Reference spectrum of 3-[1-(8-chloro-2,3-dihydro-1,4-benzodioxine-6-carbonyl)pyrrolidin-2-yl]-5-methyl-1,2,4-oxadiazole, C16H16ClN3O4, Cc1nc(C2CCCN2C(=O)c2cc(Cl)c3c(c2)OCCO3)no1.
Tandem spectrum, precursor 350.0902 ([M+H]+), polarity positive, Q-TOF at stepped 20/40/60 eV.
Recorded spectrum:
# mz;norm. int.;annotation
112.9795;92;C5H2ClO+
113.0161;45;C6H6Cl+
140.9745;232;C6H2ClO2+
169.0057;119;C8H6ClO2+
170.9988;55;
197.0007;999;C9H6ClO3+
350.0907;96;C16H17ClN3O4+
